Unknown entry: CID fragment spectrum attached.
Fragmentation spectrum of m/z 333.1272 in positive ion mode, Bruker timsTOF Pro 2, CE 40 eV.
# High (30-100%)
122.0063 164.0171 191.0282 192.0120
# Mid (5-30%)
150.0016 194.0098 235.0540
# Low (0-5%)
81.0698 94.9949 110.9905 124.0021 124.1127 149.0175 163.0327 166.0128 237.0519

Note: [M+H]+ assumed; M = 333.1272 - 1.0073 = 332.1199 Da.
Within 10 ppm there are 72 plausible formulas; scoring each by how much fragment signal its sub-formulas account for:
C8H22FN6O3PS +1.1 ppm, 55%
C11H19F3N2O6 +1.2 ppm, 73%
C17H20N2O3S +1.4 ppm, 94%
C12H21ClN6OS +4.0 ppm, 49%
C11H21N6O2PS +4.5 ppm, 94%
Tie-break: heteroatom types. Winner C17H20N2O3S (+1.4 ppm, RDBE 9); runner-up C11H21N6O2PS needs more element kinds.
Major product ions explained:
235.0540 C11H11N2O2S+, loss of C6H10O
192.0120 C9H6NO2S+, loss of C8H15NO
191.0282 C9H7N2OS+, loss of C8H14O2
164.0171 C8H6NOS+, loss of C9H15NO2
150.0016 C7H4NOS+, loss of C10H17NO2
149.0175 C7H5N2S+, loss of C10H16O3
122.0063 C6H4NS+, loss of C11H17NO3
Output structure Cc1oc(-c2cccs2)nc1C(=O)N1CCOC2CCCCC21, formula C17H20N2O3S.
